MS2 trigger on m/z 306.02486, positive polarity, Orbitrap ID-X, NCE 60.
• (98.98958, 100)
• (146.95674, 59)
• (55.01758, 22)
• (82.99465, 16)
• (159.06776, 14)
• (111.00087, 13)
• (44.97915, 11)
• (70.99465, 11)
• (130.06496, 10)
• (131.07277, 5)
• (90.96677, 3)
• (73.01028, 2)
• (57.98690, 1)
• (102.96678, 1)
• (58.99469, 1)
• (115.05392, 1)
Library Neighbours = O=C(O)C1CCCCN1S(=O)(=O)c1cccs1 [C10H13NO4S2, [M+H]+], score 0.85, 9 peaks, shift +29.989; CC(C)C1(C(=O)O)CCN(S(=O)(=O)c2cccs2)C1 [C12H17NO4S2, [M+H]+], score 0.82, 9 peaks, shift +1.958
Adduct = [M+H]+
Formula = C14H11NO3S2
Fragments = 159.06776 C10H9NO+, 146.95674 C4H3O2S2+, 82.99465 C4H3S+
Groups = benzene ring; pyridine; thiophene
Smiles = Cc1cc(=O)n(S(=O)(=O)c2cccs2)c2ccccc12
Name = 4-methyl-1-(2-thienylsulfonyl)-2(1H)-quinolinone
